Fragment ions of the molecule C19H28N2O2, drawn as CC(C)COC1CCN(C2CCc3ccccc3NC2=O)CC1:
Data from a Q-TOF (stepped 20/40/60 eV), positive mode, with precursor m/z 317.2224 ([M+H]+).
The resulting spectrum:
strong (>30%): 317.223 [C19H29N2O2+] 132.081 [C9H10N+] 106.066 [C7H8N+] 243.150 [C15H19N2O+]
medium (5-30%): 189.103 [C11H13N2O+] 146.097 [C10H12N+] 84.081 [C5H10N+] 144.081 [C10H10N+]
Collision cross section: 181.3
